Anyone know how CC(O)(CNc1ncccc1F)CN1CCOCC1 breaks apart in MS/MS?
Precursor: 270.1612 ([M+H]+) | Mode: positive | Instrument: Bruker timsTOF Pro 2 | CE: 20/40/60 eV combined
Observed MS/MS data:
165.083;100, 270.162;97, 125.052;65, 100.077;58, 252.151;58, 140.108;56, 183.094;37, 96.025;33, 128.108;10, 150.059;9, 76.019;7, 113.052;7, 158.118;7, 145.077;6, 123.036;6, 112.113;5
